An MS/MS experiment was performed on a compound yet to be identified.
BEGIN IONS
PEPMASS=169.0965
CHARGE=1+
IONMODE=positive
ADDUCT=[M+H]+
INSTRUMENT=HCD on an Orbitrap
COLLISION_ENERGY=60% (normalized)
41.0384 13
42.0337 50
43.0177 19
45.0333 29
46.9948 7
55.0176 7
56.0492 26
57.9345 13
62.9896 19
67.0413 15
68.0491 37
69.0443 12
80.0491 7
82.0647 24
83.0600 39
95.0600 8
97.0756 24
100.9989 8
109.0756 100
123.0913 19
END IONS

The [M+H]+ assignment implies a neutral mass of 169.0965 - 1.0073 = 168.0892 Da.
Only C8H12N2O2 is consistent with the accurate mass at 5 ppm (-3.9 ppm, RDBE 4).
Consistent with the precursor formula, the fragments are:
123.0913 C7H11N2+, loss of formic acid (or H2O + CO) (CH2O2)
109.0756 C6H9N2+, loss of acetic acid (C2H4O2)
97.0756 C5H9N2+, loss of C3H4O2
83.0600 C4H7N2+, loss of C4H6O2
45.0333 C2H5O+, loss of C6H8N2O
43.0177 C2H3O+, loss of C6H10N2O
41.0384 C3H5+, loss of C5H8N2O2
Give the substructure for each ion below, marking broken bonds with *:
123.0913 *CC(C)c1cnn(C)c1
109.0756 *C(C)c1cnn(C)c1
83.0600 *c1cnn(C)c1
Identification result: 3-(1-methyl-1H-pyrazol-4-yl)butanoic acid (C8H12N2O2) with SMILES CC(CC(=O)O)c1cnn(C)c1.
